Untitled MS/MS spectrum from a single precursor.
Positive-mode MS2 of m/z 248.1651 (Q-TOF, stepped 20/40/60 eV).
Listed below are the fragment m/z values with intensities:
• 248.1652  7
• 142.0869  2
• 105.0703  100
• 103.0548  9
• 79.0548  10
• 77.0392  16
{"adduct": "[M+H]+", "neutral_mass": "247.1572", "precursor_ion": "C15H22NO2+", "fragments": "105.0703 C8H9+; 103.0548 C8H7+; 79.0548 C6H7+; 77.0392 C6H5+", "formula": "C15H21NO2", "rdbe": "6", "groups": "carboxylic acid, tertiary amine, benzene ring, piperidine", "smiles": "Cc1ccccc1CN1C(C)CCCC1C(=O)O"}
